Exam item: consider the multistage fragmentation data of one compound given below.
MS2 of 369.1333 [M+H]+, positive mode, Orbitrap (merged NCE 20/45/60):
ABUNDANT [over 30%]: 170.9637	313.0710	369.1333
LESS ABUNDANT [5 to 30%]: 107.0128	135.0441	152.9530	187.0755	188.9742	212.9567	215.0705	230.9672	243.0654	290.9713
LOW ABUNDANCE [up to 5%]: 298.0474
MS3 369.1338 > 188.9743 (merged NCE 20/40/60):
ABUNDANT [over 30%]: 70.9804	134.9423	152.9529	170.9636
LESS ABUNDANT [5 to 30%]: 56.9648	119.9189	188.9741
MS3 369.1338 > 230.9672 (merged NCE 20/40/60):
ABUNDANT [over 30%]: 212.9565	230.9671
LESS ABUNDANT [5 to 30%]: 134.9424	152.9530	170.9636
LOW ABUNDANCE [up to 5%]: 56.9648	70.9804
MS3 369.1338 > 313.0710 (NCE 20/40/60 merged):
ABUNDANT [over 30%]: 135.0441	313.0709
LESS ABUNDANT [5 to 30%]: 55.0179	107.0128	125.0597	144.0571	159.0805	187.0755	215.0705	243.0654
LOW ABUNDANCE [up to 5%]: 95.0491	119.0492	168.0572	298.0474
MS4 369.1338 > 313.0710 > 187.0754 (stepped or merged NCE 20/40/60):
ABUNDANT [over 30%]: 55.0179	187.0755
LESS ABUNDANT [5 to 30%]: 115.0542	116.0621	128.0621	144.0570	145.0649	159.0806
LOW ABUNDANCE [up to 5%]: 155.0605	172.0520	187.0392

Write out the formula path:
C21H21O6+ -(C4H8)-> C17H13O6+
Composition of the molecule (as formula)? C21H20O6. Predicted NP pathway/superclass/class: Shikimates and Phenylpropanoids / Flavonoids. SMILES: c1(O)c(-c2ccc(OC)cc2)oc2c3c(cc(O)c2c1=O)OC(C)(C)CC3. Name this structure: Anhydroicaritin.
